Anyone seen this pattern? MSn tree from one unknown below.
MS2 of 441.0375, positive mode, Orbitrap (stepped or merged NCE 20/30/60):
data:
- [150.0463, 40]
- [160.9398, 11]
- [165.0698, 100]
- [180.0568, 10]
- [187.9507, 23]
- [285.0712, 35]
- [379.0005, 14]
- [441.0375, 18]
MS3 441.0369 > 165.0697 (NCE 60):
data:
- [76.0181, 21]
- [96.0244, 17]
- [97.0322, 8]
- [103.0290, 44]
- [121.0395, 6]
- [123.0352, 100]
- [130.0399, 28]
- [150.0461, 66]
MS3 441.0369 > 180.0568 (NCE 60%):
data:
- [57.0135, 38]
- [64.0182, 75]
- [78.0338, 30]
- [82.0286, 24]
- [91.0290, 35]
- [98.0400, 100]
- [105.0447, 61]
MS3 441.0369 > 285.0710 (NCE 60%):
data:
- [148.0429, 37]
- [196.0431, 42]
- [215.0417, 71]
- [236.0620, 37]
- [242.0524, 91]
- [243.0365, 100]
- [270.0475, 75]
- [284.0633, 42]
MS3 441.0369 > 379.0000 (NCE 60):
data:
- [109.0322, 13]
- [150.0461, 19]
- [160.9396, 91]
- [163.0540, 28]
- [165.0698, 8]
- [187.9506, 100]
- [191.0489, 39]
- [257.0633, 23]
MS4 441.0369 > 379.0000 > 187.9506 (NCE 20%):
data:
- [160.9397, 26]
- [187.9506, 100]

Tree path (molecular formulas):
C17H16BrF2N4O3+ -(C9H9BrFNO2)-> C8H7FN3O+
C17H16BrF2N4O3+ -(C2H6O2)-> C15H10BrF2N4O+ -(C9H6FN3O)-> C6H4BrFN+
Adduct	[M+H]+
Formula	C17H15BrF2N4O3
Name	Binimetinib
Smiles	Cn1cnc2c(F)c(Nc3ccc(Br)cc3F)c(C(=O)NOCCO)cc21
